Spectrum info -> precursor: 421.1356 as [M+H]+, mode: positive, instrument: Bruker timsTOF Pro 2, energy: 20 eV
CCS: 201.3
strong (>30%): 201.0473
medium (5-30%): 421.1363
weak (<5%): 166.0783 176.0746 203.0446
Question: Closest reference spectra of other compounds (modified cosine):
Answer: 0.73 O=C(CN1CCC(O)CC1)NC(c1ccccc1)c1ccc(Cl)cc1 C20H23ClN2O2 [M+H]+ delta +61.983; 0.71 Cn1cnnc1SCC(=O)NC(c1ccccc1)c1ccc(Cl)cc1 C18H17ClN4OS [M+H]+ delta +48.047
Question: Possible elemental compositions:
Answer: C21H25ClN2O3S (+2.1 ppm), C13H20F4N4O7 (+3.6 ppm), C14H19ClF6N6 (+4.6 ppm), C17H26F5O2PS (-6.7 ppm), C20H24ClF3O4 (-7.6 ppm); 214 CHNOPSFCl formulas within 10 ppm
Question: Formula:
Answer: C21H25ClN2O3S
Question: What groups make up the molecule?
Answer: amide; sulfone; tertiary amine; benzene ring; aryl chloride
Question: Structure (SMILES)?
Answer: C1CC(N(CC)CC(=O)NC(c2ccccc2)c2ccc(Cl)cc2)CS1(=O)=O
